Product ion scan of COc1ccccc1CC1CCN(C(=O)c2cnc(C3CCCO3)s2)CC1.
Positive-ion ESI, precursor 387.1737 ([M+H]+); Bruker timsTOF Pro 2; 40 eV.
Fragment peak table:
abundant (above 30% of base peak)	369.164 182.027 247.091 154.032 137.030 387.174 138.001
less abundant (5-30%)	121.065 164.017 152.017 357.164 136.022 204.139 190.123 110.061 317.132 111.986 206.154 166.033 265.101
CCS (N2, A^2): 204.4
